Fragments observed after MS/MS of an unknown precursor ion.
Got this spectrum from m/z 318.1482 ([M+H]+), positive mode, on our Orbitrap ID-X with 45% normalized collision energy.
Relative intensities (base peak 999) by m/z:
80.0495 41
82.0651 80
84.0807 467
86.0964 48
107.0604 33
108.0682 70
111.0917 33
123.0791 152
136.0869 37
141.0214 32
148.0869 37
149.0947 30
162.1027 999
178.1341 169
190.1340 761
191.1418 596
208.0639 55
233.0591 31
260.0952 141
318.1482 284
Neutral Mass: 317.1407
Diagnostic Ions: 84.0807 = tetrahydropyridinium (piperidine type)
Formula: C16H20ClN5
Smiles: Cc1cc(CNc2ccc(Cl)cn2)nc(N2CCCCC2)n1
